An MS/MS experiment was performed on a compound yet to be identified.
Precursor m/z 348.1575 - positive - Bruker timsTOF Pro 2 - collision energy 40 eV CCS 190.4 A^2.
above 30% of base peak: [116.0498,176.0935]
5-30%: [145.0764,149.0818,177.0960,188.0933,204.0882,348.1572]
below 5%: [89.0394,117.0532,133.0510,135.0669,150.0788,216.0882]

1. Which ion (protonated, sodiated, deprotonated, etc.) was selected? [M+H]+
2. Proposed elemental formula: C18H17N7O
3. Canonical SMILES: Cn1ncc2c(NC3CCN(Cc4ccc(C#N)cc4)C3=O)ncnc21
